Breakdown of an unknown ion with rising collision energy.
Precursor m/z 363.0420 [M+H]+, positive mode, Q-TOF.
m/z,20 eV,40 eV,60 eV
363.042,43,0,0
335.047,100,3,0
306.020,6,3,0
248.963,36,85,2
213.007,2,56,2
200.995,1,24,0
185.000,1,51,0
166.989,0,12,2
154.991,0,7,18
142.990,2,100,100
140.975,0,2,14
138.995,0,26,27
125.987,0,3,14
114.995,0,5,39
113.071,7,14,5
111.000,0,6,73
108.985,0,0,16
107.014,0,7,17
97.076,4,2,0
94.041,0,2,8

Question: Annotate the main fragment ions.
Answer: 335.047 C12H16ClN2O5S+; 248.963 C8H6ClO5S+; 185.000 C8H6ClO3+; 166.989 C8H4ClO2+; 138.995 C7H4ClO+; 113.071 C5H9N2O+; 111.000 C6H4Cl+
Question: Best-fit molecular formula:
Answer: C13H15ClN2O6S
Question: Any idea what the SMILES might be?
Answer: CC1CN(S(=O)(=O)c2ccc(OCC(=O)O)c(Cl)c2)CC(=O)N1
